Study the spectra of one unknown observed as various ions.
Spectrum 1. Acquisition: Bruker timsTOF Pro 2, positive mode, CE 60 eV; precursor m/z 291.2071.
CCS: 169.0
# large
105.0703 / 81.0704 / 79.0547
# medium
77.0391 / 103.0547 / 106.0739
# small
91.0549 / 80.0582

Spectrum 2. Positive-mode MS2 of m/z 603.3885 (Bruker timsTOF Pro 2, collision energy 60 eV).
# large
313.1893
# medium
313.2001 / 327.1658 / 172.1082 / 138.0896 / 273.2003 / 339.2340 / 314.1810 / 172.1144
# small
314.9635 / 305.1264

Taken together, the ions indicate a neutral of 290.1998 from 291.2071 as [M+H]+, 290.1996 from 603.3885 as [2M+Na]+.
Formula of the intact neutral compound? C17H26N2O2. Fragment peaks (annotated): from the [M+H]+ precursor, 105.0703 C8H9+; 103.0547 C8H7+; 81.0704 C6H9+; 79.0547 C6H7+; 77.0391 C6H5+. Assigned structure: Cc1cccc(C(C)CNC(=O)NCC2CCC(O)C2)c1.
